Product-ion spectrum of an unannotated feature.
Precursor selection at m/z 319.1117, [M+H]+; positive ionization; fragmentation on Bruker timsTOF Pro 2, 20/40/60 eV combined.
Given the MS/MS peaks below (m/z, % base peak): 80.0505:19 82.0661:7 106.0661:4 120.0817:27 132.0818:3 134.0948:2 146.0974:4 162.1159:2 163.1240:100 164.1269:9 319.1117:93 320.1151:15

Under [M+H]+, neutral M equals 319.1117 - 1.0073 = 318.1044 Da.
formula_candidates=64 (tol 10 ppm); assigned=C16H18N2O3S; error=+1.9 ppm; rdbe=9
Given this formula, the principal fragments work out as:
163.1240 C10H15N2+, loss of C6H4O3S
146.0974 C10H12N+, loss of C6H7NO3S
120.0817 C8H10N+, loss of C8H9NO3S
82.0661 C5H8N+, loss of C11H11NO3S
80.0505 C5H6N+, loss of C11H13NO3S
Candidate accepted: O=S(=O)(c1ccccc1O)N1CCC(c2ccncc2)CC1, C16H18N2O3S.
